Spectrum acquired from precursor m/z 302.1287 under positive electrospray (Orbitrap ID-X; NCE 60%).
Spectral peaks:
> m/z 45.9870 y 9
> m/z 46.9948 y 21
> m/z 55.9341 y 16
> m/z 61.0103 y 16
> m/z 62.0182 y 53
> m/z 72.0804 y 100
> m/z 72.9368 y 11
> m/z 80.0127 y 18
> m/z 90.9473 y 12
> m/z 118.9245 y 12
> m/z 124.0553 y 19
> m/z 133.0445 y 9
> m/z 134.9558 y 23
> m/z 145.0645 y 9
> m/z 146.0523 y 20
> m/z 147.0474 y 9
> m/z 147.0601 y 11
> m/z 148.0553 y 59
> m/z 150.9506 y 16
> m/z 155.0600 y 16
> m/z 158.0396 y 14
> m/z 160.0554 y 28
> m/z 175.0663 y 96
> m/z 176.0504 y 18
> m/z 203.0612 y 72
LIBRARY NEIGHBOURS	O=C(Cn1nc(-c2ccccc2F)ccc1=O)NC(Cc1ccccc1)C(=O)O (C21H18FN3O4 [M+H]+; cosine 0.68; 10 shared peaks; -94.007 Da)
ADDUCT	[M+H]+
CANDIDATE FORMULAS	C14H15F4N3 (+4.0 ppm), C16H16FN3O2 (-4.1 ppm), C12H12FN9 (+4.8 ppm); 18 CHNOPSFCl formulas within 5 ppm
FORMULA	C16H16FN3O2
FRAGMENTS	203.0612 C11H8FN2O+, 175.0663 C10H8FN2+, 155.0600 C10H7N2+, 80.0127 C4H2NO+, 72.0804 C4H10N+
SMILES	O=C(Cn1nc(-c2ccccc2F)ccc1=O)N1CCCC1
